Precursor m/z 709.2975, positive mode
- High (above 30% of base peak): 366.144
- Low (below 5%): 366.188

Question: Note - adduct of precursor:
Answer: [2M+Na]+
Question: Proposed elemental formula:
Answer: C18H21N3O4
Question: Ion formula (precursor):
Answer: C36H42N6NaO8+
Question: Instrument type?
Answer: Bruker timsTOF Pro 2
Question: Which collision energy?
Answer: 40 eV
Question: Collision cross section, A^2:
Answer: 267.2
